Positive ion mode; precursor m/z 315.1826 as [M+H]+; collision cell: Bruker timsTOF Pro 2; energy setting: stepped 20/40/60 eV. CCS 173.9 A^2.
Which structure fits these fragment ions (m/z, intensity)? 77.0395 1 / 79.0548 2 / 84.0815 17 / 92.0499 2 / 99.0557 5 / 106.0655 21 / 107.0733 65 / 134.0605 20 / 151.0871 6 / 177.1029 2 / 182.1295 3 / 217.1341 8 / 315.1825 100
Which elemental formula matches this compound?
C17H22N4O2
List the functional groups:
amide; pyridine; pyrazole
Give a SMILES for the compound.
Cc1ncccc1CC(=O)NC1CCCC1Oc1cnn(C)c1
